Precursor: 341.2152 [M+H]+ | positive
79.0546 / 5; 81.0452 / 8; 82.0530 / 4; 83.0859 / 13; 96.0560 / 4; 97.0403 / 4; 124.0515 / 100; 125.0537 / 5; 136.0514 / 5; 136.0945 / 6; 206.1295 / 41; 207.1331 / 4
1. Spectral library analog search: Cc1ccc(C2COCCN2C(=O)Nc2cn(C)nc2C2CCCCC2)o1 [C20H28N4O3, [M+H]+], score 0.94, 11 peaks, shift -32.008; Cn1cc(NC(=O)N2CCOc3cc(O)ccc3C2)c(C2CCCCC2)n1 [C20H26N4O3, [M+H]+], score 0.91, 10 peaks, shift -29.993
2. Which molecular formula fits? C17H26F2N4O
3. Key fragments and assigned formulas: 206.1295 C11H16N3O+, 136.0945 C6H12F2N+, 136.0514 C6H6N3O+, 124.0515 C5H6N3O+, 96.0560 C4H6N3+, 83.0859 C6H11+, 81.0452 C4H5N2+, 79.0546 C6H7+
4. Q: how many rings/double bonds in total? 6
5. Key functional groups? urea, piperidine, pyrazole
6. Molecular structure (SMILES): C1CCCCC1c1nn(C)cc1NC(=O)N1CCC(C(F)F)CC1
7. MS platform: Bruker timsTOF Pro 2
8. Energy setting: 60 eV
9. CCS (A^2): 188.8
